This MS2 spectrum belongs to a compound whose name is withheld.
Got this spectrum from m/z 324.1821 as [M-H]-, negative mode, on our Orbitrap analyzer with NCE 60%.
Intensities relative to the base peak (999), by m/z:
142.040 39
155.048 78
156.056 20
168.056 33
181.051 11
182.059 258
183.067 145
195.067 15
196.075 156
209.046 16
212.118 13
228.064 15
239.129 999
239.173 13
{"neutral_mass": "325.1903", "formula": "C18H23N5O", "groups": "amide; aniline nitrogen; benzene ring", "smiles": "c12ccccc1nc1c(n2)c(C(=O)NCCC)c(N)n1CC(C)C"}
